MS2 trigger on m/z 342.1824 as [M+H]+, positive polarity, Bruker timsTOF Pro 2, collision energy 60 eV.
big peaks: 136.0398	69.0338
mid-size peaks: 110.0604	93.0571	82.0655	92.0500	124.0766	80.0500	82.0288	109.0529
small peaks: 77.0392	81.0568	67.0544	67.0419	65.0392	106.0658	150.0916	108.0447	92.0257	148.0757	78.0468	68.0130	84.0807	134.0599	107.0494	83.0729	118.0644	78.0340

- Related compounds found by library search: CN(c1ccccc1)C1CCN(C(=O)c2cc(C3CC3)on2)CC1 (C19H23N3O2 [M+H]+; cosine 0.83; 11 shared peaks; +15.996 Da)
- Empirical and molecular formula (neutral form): C19H23N3O3
- Diagnostic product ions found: 77.0392 = phenyl
- Give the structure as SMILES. C(=O)(c1cc(C2CC2)on1)N1CCC(Nc2cccc(OC)c2)CC1
- Best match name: 1-(5-cyclopropyl-1,2-oxazole-3-carbonyl)-N-(3-methoxyphenyl)piperidin-4-amine
